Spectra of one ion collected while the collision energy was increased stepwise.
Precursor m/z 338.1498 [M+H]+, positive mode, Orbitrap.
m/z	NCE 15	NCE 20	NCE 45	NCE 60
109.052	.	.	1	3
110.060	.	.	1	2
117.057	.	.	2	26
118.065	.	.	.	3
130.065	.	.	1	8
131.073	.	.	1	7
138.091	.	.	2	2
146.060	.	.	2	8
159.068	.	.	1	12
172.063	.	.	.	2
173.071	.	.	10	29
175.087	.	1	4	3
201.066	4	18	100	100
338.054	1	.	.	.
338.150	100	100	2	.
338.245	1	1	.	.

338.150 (C19H20N3O3+) rules the low-energy spectrum, and 201.066 (C11H9N2O2+) rules the high-energy one.
Fragments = 201.066 C11H9N2O2+, 173.071 C10H9N2O+, 159.068 C10H9NO+, 117.057 C8H7N+
Formula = C19H19N3O3
Smiles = CCOc1ccc(NC(=O)NCc2ccnc(-c3ccco3)c2)cc1
